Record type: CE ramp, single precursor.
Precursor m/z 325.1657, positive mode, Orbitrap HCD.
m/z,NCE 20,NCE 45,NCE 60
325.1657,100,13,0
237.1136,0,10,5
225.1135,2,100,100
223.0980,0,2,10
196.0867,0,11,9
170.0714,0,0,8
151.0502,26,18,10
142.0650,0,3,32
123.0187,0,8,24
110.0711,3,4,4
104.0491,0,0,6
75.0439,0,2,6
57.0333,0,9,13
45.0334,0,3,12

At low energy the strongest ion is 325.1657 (C18H21N4O2+), but at high energy 225.1135 (C13H13N4+) outgrows it.
So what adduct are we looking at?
[M+H]+
Label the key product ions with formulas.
237.1136 C14H13N4+; 225.1135 C13H13N4+; 196.0867 C12H10N3+; 57.0333 C3H5O+; 45.0334 C2H5O+
Neutral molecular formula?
C18H20N4O2
Compound:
N-[(1,4-dioxan-2-yl)methyl]-N-methyl-5-phenylpyrazolo[1,5-a]pyrimidin-7-amine
SMILES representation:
CN(CC1COCCO1)c1cc(-c2ccccc2)nc2ccnn12
